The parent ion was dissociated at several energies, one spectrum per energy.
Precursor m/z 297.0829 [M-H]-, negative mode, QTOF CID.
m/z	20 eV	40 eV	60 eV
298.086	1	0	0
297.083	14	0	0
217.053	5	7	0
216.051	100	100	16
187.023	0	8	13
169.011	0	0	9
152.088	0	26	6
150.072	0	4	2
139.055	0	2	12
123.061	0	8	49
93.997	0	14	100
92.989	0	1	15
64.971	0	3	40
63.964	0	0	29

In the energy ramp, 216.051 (C9H11FNO2S-) starts as the base peak and 93.997 (CH4NO2S-) ends as it.
Question: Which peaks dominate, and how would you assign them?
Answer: 216.051 C9H11FNO2S-; 123.061 C8H8F-; 93.997 CH4NO2S-; 92.989 CH3NO2S-; 64.971 HO2S-; 63.964 O2S-
Question: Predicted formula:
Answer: C12H15FN4O2S
Question: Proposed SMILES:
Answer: c1(S(=O)(=O)N(C)Cc2nnc[nH]2)cc(C)c(F)c(C)c1
Question: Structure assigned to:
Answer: 4-fluoro-N,3,5-trimethyl-N-[(4H-1,2,4-triazol-3-yl)methyl]benzene-1-sulfonamide
